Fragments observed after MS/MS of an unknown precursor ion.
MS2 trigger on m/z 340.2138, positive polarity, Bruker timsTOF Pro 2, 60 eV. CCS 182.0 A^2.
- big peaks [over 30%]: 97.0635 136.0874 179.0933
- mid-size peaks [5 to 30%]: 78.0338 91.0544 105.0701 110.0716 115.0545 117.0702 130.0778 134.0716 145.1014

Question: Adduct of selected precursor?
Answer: [M+H]+
Question: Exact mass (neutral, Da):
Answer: 339.2059
Question: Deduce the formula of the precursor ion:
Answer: C19H26N5O+
Question: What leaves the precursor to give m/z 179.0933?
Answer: C11H15N
Question: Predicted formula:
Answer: C19H25N5O
Question: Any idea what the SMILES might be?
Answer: Cc1nc2n(n1)CC(NC(=O)NCC1(C)Cc3ccccc3C1)CC2
Question: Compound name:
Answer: 1-[(2-methyl-2,3-dihydro-1H-inden-2-yl)methyl]-3-{2-methyl-5H,6H,7H,8H-[1,2,4]triazolo[1,5-a]pyridin-6-yl}urea
